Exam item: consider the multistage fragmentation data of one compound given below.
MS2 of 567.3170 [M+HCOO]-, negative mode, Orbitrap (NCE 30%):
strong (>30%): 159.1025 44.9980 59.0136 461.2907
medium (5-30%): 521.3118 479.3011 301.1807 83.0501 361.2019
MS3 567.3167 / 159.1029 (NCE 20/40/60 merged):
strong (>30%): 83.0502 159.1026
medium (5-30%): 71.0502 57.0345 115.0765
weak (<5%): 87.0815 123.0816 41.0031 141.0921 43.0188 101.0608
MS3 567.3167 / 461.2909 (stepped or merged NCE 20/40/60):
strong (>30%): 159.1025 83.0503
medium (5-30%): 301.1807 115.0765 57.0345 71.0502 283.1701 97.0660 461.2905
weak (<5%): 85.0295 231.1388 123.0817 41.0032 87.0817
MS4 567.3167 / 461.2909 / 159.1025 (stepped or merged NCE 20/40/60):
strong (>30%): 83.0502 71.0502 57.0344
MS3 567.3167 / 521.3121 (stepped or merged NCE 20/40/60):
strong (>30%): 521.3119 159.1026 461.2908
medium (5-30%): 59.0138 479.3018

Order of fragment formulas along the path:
C30H47O10-, minus C22H32O7 gives C8H15O3-
C30H47O10-, minus C3H6O4 gives C27H41O6-, minus C19H26O3 gives C8H15O3-
C30H47O10-, minus CH2O2 gives C29H45O8-
Q: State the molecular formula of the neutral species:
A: C29H46O8
Q: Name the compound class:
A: Steroids and steroid derivatives
Q: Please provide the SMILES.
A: CC(=O)OC1CC2(C)C(CC1O)C(=O)C=C1C2CCC2(C)C(C(C)(O)C(O)CCC(C)(C)O)CCC12O
Q: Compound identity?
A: 2-O-Acetyl-20-hydroxyecdysone
